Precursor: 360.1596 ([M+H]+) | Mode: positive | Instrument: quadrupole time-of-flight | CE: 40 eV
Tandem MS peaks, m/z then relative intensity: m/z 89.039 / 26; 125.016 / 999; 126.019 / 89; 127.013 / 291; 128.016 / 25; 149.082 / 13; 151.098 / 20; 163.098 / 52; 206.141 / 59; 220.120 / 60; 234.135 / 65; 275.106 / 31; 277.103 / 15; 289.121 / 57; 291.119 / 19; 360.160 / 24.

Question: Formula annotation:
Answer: C18H22ClN5O
Question: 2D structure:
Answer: CCN(Cc1ccccc1Cl)c1cc(N2CCN(C)C(=O)C2)ncn1
